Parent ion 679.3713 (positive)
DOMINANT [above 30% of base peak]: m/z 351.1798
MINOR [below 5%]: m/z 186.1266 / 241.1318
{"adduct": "[2M+Na]+", "formula": "C18H24N4O2", "precursor_ion": "C36H48N8NaO4+", "groups": "urea, benzene ring", "name": "3-[(3-cyclopropyl-1,2,4-oxadiazol-5-yl)methyl]-1-[(4-methylphenyl)methyl]-1-propylurea", "smiles": "CCCN(Cc1ccc(C)cc1)C(=O)NCc1nc(C2CC2)no1", "instrument": "Bruker timsTOF Pro 2", "collision_energy": "40 eV", "ccs": "259.7"}
